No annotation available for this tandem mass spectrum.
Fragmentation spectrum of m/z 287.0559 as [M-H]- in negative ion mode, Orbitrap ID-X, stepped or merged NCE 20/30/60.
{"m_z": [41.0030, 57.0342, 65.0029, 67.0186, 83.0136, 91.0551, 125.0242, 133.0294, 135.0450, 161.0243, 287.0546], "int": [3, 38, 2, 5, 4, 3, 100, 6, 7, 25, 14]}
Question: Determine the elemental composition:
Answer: C15H12O6
Question: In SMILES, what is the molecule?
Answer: O=C1CC(c2c(O)cccc2O)Oc2cc(O)cc(O)c21
Question: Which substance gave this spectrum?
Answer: 4H-1-Benzopyran-4-one, 2-(2,6-dihydroxyphenyl)-2,3-dihydro-5,7-dihydroxy-, (2S)-
Question: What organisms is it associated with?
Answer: Scutellaria baicalensis
